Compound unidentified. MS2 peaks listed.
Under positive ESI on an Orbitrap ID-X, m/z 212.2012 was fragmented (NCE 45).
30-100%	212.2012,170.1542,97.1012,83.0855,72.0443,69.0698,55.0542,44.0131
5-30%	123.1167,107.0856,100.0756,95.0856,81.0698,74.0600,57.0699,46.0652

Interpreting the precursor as [M+H]+ gives M = 212.2012 - 1.0073, i.e. 211.1939 Da.
Single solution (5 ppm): C13H25NO, +1.5 ppm, RDBE 2.
With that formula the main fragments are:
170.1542 C10H20NO+, loss of propene (C3H6)
97.1012 C7H13+, loss of C6H13NO
83.0855 C6H11+, loss of C7H15NO
72.0443 C3H6NO+, loss of C10H20
69.0698 C5H9+, loss of C8H17NO
55.0542 C4H7+, loss of C9H19NO
44.0131 CH2NO+, loss of C12H24
The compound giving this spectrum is Ethyl menthane carboxamide, C13H25NO, SMILES CCNC(=O)C1CC(C)CCC1C(C)C.
Why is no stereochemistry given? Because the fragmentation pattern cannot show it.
